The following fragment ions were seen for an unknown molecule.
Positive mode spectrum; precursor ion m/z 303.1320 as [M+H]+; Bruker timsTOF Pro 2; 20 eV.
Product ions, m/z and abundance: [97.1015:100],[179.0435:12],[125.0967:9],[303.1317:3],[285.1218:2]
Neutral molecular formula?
C14H17F3N2O2
Predicted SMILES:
CC1CCCC(C(=O)Nc2cc(C(F)(F)F)c[nH]c2=O)C1
